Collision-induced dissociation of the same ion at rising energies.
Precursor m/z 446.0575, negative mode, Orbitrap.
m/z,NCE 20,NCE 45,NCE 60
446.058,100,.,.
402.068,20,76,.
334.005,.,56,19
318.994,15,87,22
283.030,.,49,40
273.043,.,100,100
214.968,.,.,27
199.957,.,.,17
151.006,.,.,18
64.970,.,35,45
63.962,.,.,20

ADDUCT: [M-H]-
FRAGMENTS: 402.068 C19H17ClN3O3S-; 334.005 C14H9ClN3O3S-; 318.994 C14H8ClN2O3S-; 214.968 C7H4ClN2O2S-; 199.957 C7H3ClNO2S-; 151.006 C7H4ClN2-; 64.970 HO2S-; 63.962 O2S-
FORMULA: C20H18ClN3O5S
NAME: 1-[4-CHLORO-3-(5-PHENYL-1,3,4-OXADIAZOL-2-YL)BENZENESULFONYL]PIPERIDINE-4-CARBOXYLIC ACID
SMILES: O=C(O)C1CCN(S(=O)(=O)c2ccc(Cl)c(-c3nnc(-c4ccccc4)o3)c2)CC1
